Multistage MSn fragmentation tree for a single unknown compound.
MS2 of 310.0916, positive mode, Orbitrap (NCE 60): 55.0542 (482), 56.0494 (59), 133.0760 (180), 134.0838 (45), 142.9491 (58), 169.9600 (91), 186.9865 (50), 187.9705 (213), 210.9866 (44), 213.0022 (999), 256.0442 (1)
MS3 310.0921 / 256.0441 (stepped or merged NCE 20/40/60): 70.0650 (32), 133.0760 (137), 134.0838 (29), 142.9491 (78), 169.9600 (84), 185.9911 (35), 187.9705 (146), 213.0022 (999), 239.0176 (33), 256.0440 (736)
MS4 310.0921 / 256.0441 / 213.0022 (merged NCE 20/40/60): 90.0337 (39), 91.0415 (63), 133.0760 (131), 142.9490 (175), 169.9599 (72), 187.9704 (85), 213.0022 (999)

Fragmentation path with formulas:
C14H21BrN3+, minus C4H6 gives C10H15BrN3+, minus C2H5N gives C8H10BrN2+
Question: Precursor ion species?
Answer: [M+H]+
Question: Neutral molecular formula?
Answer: C14H20BrN3
Question: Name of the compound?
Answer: 1-(5-Bromo-6-methylpyridin-2-yl)-4-(cyclopropylmethyl)piperazine
Question: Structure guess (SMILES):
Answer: Cc1nc(N2CCN(CC3CC3)CC2)ccc1Br
